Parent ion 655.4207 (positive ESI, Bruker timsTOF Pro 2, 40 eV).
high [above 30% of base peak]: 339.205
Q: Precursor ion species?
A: [2M+Na]+
Q: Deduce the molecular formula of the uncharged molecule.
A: C19H28N2O2
Q: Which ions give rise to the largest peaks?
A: 339.205 C19H28N2NaO2+
